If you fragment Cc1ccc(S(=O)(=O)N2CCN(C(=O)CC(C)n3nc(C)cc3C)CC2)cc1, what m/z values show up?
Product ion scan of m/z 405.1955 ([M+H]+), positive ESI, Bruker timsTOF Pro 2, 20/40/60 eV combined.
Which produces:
85.0765:3[C4H9N2+] 91.0547:6[C7H7+] 97.0766:40[C5H9N2+] 123.0921:11[C7H11N2+] 165.1026:100[C9H13N2O+] 241.1012:17 309.1276:11[C15H21N2O3S+] 405.1957:58[C20H29N4O3S+]
CCS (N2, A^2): 192.0
